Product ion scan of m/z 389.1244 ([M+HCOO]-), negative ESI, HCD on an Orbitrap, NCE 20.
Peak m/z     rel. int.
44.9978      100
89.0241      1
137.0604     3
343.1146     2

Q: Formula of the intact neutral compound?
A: C19H20O6
Q: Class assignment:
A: Organoheterocyclic compounds > Lactones > Gamma butyrolactones
Q: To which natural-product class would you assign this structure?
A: Terpenoids; Diterpenoids
Q: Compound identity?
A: Teucrin A
Q: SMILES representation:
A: CC1C(O)C2OC(=O)C3=C2C(CCC3)C12CC(c1ccoc1)OC2=O
Q: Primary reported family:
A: Lamiaceae
